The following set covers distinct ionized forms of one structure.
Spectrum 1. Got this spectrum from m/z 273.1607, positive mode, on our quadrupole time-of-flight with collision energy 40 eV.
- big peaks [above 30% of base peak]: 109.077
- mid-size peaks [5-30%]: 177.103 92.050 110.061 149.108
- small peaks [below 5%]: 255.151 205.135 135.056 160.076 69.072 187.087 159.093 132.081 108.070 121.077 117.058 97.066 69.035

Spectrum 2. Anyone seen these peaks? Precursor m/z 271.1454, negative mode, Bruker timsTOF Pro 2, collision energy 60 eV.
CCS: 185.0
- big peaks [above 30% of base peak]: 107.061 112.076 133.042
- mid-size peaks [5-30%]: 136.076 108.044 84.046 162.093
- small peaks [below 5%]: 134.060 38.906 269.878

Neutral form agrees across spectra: 272.1534 from 273.1607 as [M+H]+; 272.1527 from 271.1454 as [M-H]-.
FORMULA	C16H20N2O2
FRAGMENTS	from the [M-H]- precursor, 134.060 C8H8NO-; 133.042 C7H5N2O-; 112.076 C6H10NO-; 107.061 C6H7N2-; 84.046 C4H6NO-
NAME	N-(3-cyclopropaneamidophenyl)cyclopentanecarboxamide
SMILES	O=C(Nc1cccc(NC(=O)C2CC2)c1)C1CCCC1
